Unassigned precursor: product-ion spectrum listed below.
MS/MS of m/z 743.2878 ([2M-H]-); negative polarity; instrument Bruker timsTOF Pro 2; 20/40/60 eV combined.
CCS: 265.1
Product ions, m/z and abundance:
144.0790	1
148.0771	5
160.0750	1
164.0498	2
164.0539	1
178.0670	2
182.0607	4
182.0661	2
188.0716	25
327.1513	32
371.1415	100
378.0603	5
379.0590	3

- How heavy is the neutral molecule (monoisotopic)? 372.1485
- Give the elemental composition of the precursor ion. C40H41F2N4O8-
- Determine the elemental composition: C20H21FN2O4
- Compute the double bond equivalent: 11
- Proposed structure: Cc1ccc(C(=O)NCC(=O)N(CC(=O)O)Cc2ccc(F)cc2)cc1C
- Chemical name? 2-{2-[(3,4-dimethylphenyl)formamido]-N-[(4-fluorophenyl)methyl]acetamido}acetic acid
